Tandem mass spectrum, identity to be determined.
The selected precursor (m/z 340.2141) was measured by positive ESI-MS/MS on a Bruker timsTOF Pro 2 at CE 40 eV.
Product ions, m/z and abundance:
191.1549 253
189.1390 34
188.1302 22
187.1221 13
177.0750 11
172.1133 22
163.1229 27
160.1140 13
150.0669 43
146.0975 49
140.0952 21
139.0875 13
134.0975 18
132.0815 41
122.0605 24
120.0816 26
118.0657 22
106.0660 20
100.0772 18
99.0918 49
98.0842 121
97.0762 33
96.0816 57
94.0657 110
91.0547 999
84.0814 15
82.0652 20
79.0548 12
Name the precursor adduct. [M+H]+. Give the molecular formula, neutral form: C19H25N5O. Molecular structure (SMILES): O=C(Cn1cc(C2CC2)nn1)N1CCCN(Cc2ccccc2)CC1.
